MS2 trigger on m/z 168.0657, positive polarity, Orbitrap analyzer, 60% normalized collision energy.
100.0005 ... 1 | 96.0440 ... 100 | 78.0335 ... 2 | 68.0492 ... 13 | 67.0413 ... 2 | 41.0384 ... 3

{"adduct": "[M+H]+", "candidate_formulas": "C8H9NO3 (+1.1 ppm), C6H11F2NS (+2.4 ppm)", "formula": "C8H9NO3", "smiles": "CC(Oc1cccnc1)C(=O)O", "name": "2-(pyridin-3-yloxy)propanoic acid"}
